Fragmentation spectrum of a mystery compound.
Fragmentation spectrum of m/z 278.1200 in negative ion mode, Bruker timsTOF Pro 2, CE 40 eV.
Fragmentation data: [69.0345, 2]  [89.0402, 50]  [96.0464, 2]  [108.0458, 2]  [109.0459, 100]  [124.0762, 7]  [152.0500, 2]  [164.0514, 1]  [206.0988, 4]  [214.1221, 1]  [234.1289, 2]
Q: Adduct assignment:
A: [M-H]-
Q: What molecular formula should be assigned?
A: C15H18FNO3
Q: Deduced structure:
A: c1ccc(C(=O)N2CCC(CC(=O)O)CC2)c(C)c1F
